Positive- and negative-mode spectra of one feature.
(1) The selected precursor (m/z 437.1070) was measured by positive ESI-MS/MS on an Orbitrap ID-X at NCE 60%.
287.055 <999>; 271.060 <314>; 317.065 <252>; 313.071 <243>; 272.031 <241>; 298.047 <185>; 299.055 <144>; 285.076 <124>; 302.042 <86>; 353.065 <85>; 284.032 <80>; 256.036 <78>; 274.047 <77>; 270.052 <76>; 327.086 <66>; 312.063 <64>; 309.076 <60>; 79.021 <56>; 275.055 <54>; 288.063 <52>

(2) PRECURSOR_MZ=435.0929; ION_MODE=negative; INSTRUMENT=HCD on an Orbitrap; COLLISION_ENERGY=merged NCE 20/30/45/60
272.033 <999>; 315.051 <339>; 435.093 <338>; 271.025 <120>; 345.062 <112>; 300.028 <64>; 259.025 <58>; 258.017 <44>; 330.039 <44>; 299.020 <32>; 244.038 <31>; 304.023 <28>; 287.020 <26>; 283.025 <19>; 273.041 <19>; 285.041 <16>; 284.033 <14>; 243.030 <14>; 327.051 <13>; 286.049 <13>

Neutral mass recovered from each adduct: 436.0997 from 437.1070 as [M+H]+, 436.1002 from 435.0929 as [M-H]-.
{"formula": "C20H20O11", "fragments": "from the [M+H]+ precursor, 317.065 C16H13O7+, 313.071 C17H13O6+, 287.055 C15H11O6+, 272.031 C14H8O6+, 271.060 C15H11O5+", "class": "Organoheterocyclic compounds / Benzopyrans", "np_class": "Shikimates and Phenylpropanoids; Xanthones", "smiles": "COc1cc2c(=O)c3c(O)c(C4OC(CO)C(O)C(O)C4O)c(O)cc3oc2cc1O", "name": "7-O-Methylmangiferin"}
